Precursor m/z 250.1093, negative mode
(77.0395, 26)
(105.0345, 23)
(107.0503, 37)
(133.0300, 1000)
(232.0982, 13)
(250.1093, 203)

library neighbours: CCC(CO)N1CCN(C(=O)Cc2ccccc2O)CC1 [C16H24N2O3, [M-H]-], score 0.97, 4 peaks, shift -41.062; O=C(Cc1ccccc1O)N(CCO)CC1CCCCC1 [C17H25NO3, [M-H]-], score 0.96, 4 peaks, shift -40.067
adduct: [M-H]-
formula: C13H17NO4
groups: amide, phenol, alcohol, methoxy, benzene ring, pyrrolidine
smiles: COC1CN(C(=O)Cc2ccccc2O)CC1O
instrument: Bruker timsTOF Pro 2
collision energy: 20/40/60 eV combined
ccs: 155.2
